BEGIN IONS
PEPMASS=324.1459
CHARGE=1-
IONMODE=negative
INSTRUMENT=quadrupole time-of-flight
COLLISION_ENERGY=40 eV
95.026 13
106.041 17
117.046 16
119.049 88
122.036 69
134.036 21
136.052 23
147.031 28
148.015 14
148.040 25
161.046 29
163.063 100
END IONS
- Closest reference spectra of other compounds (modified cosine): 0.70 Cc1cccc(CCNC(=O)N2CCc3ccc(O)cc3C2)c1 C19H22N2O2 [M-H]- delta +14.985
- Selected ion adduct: [M-H]-
- Which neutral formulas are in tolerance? C16H23NO6 (+2.0 ppm), C17H19N5O2 (-2.1 ppm), C11H25Cl2N7 (-5.1 ppm), C13H27NO6S (-8.4 ppm); 29 CHNOPSFCl formulas within 10 ppm
- Which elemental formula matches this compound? C17H19N5O2
- Main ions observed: 163.063 C7H7N4O-; 161.046 C7H5N4O-; 147.031 C6H3N4O-; 122.036 C5H4N3O-; 119.049 C8H7O-
- Assign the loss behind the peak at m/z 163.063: C10H11NO
- Total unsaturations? 11
- What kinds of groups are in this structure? amide, benzene ring, pyrimidine
- Putative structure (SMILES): Cc1cccc(NC(=O)CN(C)c2ncnc3onc(C)c23)c1C
- Proposed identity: N-(2,3-dimethylphenyl)-2-[methyl({3-methyl-[1,2]oxazolo[5,4-d]pyrimidin-4-yl})amino]acetamide
